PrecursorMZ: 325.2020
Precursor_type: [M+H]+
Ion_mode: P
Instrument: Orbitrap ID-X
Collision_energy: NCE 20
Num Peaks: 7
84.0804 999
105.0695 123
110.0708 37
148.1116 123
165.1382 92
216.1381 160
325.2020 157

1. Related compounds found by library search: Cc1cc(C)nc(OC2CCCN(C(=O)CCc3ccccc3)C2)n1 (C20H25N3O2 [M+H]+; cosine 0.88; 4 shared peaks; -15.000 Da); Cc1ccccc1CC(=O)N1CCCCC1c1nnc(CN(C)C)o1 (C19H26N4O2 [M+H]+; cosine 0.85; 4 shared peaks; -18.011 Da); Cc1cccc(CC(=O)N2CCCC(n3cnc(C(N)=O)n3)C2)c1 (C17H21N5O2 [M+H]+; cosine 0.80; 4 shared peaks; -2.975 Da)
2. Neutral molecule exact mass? 324.1950
3. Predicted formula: C19H24N4O
4. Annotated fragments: 216.1381 C14H18NO+, 148.1116 C10H14N+, 110.0708 C5H8N3+, 105.0695 C8H9+, 84.0804 C5H10N+
5. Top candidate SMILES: CC=Cc1cn(C2CN(C(=O)C(C)c3ccccc3)CC2C)nn1
